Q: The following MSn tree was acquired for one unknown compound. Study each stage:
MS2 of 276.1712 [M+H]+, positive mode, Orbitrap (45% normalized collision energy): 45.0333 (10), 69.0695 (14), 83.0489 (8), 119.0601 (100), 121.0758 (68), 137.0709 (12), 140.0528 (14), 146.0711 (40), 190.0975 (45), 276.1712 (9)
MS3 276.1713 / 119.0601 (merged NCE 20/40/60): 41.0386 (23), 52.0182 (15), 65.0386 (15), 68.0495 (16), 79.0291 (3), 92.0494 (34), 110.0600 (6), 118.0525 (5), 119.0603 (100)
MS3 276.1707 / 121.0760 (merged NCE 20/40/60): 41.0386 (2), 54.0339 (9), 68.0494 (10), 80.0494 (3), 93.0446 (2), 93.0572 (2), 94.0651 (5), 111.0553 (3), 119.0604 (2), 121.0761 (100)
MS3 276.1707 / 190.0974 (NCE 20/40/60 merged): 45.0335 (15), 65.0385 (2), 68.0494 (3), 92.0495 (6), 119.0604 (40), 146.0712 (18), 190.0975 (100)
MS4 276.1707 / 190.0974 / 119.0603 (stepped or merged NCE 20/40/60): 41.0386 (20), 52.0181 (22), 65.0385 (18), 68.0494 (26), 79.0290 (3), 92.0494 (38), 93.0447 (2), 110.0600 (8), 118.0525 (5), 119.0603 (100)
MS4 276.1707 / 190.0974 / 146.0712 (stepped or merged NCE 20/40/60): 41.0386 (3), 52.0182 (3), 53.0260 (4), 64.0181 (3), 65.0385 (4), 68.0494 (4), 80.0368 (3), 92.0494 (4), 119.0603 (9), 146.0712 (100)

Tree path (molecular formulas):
C15H22N3O2+, minus C8H15NO2 gives C7H7N2+
C15H22N3O2+, minus C8H13NO2 gives C7H9N2+
C15H22N3O2+, minus C5H10O gives C10H12N3O+, minus C3H5NO gives C7H7N2+
C15H22N3O2+, minus C5H10O gives C10H12N3O+, minus C2H4O gives C8H8N3+
FORMULA	C15H21N3O2
SMILES	CCC1(C)COCCN1C(=O)c1ccnc(C2CC2)n1
